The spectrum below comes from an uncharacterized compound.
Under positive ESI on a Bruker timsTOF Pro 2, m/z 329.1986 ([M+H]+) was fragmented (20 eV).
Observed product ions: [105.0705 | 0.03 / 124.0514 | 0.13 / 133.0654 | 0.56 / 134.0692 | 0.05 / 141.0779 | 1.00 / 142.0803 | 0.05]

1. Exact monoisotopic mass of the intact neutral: 328.1899
2. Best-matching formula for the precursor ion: C18H25N4O2+
3. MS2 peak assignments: 141.0779 C5H9N4O+; 133.0654 C9H9O+; 124.0514 C5H6N3O+
4. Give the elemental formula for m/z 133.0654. C9H9O+
5. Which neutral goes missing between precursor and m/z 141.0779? C13H16O
6. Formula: C18H24N4O2
7. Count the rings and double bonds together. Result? 9
8. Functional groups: urea, benzene ring, pyrazole
9. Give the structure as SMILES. Cc1cc(NC(=O)NC2CCOc3ccccc32)n(C(C)(C)C)n1
10. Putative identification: 3-(1-tert-butyl-3-methyl-1H-pyrazol-5-yl)-1-(3,4-dihydro-2H-1-benzopyran-4-yl)urea
